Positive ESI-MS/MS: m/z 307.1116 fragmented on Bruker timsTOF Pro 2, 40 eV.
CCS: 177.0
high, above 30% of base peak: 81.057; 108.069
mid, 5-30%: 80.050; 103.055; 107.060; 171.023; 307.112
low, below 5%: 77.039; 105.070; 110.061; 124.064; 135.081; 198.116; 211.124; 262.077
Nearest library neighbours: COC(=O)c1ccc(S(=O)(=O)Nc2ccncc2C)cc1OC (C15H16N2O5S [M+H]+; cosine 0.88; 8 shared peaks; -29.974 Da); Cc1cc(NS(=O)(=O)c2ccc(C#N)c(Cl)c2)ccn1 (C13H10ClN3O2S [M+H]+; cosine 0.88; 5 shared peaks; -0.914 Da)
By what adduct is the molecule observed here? [M+H]+
Anyone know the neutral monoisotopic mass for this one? 306.1038
Which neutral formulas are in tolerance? C15H15F5O (+0.1 ppm), C13H12F2N6O (+0.8 ppm), C15H18N2O3S (+1.7 ppm), C13H23O4PS (-3.7 ppm), C9H18ClF3N4O2 (-8.9 ppm); 50 CHNOPSFCl formulas within 10 ppm
Formula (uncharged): C15H18N2O3S
Annotated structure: c1cc(CCOC)ccc1S(=O)(=O)Nc1ccnc(C)c1
Identify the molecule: 4-(2-methoxyethyl)-N-(2-methylpyridin-4-yl)benzene-1-sulfonamide
